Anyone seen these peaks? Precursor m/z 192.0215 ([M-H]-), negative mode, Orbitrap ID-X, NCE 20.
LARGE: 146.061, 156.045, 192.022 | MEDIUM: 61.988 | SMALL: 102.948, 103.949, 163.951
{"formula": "C10H8ClNO", "fragments": "156.045 C10H6NO-", "class": "Indoles and derivatives / Indoles", "smiles": "O=C(CCl)c1c[nH]c2ccccc12"}
